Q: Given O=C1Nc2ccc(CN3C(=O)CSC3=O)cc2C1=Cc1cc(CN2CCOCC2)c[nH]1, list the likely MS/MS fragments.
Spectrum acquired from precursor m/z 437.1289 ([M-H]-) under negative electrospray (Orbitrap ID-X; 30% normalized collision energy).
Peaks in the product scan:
115.9806 37
320.1389 100
350.0586 2
